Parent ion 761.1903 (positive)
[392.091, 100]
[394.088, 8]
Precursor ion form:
[2M+Na]+
Anyone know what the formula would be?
C18H18F3NO2S
Instrument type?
Bruker timsTOF Pro 2
CE:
40 eV
CCS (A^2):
259.7
